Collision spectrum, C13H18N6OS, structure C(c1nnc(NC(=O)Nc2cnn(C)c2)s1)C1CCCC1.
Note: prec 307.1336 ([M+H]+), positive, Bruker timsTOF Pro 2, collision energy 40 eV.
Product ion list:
ABUNDANT (above 30% of base peak)	124.0509 184.0907 210.0697
LESS ABUNDANT (5-30%)	75.0007 98.0716 116.0276 142.0072 142.0685 186.0870
LOW ABUNDANCE (below 5%)	67.0535 69.0695 71.0598 74.0058 81.0443 83.0855 99.0011 110.0966 115.0196 167.0648 212.0672
Collision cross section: 177.6
